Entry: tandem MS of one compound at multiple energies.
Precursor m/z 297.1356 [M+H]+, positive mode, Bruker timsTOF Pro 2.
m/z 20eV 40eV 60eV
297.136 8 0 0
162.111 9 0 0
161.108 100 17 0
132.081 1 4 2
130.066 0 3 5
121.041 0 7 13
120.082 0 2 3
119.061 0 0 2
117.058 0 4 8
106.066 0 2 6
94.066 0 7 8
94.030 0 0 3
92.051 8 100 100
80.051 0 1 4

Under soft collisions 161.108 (C10H13N2+) leads; under hard collisions 92.051 (C6H6N+) leads.
Question: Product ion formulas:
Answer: 161.108 C10H13N2+; 121.041 C6H5N2O+; 92.051 C6H6N+
Question: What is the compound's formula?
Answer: C16H16N4O2
Question: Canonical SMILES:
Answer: c1cncc(CN(Cc2nc(-c3ccoc3)no2)C2CC2)c1
